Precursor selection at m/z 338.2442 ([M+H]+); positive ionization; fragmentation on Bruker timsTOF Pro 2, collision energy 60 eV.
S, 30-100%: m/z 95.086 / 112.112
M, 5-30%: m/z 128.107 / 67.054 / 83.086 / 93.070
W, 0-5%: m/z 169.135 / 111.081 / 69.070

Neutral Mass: 337.2365
Precursor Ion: C18H32N3O3+
Fragments: 128.107 C7H14NO+, 112.112 C7H14N+, 95.086 C7H11+
Formula: C18H31N3O3
Rdbe: 5
Groups: amide
Smiles: CC(=O)NCC(=O)NCC1CCC(NC(=O)CC2CCCC2)CC1
Name: 2-acetamido-N-{[(1r,4r)-4-(2-cyclopentylacetamido)cyclohexyl]methyl}acetamide
